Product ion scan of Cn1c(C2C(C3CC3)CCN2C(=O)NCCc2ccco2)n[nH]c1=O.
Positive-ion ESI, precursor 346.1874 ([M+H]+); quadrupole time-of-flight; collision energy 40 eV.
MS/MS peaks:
ABUNDANT (> 30 %)	110.0968 [C7H12N+]
LESS ABUNDANT (5–30 %)	81.0708 [C6H9+],93.0698 [C7H9+],100.0508 [C3H6N3O+],112.0510 [C4H6N3O+],192.1138 [C10H14N3O+],235.1205 [C11H15N4O2+]
LOW ABUNDANCE (≤ 5 %)	68.0499,91.0544 [C7H7+],95.0494 [C6H7O+],140.0837 [C6H10N3O+],164.0834 [C8H10N3O+],167.0927 [C7H11N4O+],178.0974 [C9H12N3O+],180.1124 [C9H14N3O+],209.1408 [C10H17N4O+]
Collision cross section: 179.3
